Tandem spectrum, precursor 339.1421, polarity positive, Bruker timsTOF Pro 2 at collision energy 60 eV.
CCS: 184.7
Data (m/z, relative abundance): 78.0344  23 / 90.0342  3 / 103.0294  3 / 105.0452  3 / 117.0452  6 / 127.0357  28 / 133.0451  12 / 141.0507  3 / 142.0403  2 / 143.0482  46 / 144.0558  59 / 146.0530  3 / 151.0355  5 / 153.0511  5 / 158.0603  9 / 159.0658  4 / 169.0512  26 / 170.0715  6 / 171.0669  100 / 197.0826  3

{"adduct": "[M+H]+", "neutral_mass": "338.1343", "precursor_ion": "C19H17F2N4+", "fragments": "171.0669 C9H7N4+; 144.0558 C8H6N3+; 143.0482 C8H5N3+", "formula": "C19H16F2N4", "rdbe": "13", "groups": "nitrile, benzene ring, pyridine, piperidine, imidazole, aryl fluoride", "smiles": "N#Cc1c(N2CCC(c3ccc(F)c(F)c3)CC2)nc2ccccn12", "name": "2-[4-(3,4-difluorophenyl)piperidin-1-yl]imidazo[1,2-a]pyridine-3-carbonitrile"}
